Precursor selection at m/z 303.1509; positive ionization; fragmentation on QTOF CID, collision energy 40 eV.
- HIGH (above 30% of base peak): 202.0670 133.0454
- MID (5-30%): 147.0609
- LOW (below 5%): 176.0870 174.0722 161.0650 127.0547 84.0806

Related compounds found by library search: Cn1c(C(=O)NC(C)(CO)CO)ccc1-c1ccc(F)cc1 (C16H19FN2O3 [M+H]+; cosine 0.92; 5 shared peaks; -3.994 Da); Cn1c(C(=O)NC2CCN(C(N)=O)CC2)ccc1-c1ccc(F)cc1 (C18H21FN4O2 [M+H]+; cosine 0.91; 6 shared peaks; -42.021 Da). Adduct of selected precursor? [M+H]+. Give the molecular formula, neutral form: C17H19FN2O2. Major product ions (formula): 202.0670 C12H9FNO+, 174.0722 C11H9FN+. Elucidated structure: Cn1c(C(=O)NCC2(CO)CC2)ccc1-c1ccc(F)cc1. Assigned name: 5-(4-fluorophenyl)-N-{[1-(hydroxymethyl)cyclopropyl]methyl}-1-methyl-1H-pyrrole-2-carboxamide.
